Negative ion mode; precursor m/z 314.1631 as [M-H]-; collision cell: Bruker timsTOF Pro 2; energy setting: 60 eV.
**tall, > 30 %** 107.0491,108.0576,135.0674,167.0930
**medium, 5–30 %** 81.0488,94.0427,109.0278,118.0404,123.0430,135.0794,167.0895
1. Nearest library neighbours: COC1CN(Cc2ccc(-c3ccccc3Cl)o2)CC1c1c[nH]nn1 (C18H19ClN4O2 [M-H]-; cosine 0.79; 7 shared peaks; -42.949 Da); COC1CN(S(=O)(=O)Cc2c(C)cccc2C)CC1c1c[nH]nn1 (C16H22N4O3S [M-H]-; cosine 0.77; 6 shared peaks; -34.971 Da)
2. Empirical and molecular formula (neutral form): C16H21N5O2
3. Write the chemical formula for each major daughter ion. 167.0930 C7H11N4O-, 135.0674 C6H7N4-, 118.0404 C6H4N3-, 109.0278 C6H5O2-, 108.0576 C5H6N3-, 94.0427 C4H4N3-
4. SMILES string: COC1CN(C(=O)CCc2cncc(C)c2)CC1c1c[nH]nn1
5. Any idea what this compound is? 1-[(3S,4S)-3-methoxy-4-(1H-1,2,3-triazol-4-yl)pyrrolidin-1-yl]-3-(5-methylpyridin-3-yl)propan-1-one
